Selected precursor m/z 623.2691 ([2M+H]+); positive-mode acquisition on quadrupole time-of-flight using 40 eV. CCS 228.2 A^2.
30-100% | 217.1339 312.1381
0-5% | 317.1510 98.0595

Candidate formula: C14H21N3O3S. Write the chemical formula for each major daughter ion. 217.1339 C13H17N2O+. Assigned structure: c1cc(CS(=O)(=O)NC)ccc1CNC(=O)N1CCCC1.
